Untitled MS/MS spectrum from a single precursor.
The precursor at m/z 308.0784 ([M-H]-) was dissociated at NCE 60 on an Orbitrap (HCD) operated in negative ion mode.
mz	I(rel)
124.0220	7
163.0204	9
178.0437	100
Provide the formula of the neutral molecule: C13H13F2N5S. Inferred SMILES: C(Nc1ncnc2sc(C)c(C)c12)c1nccn1C(F)F.
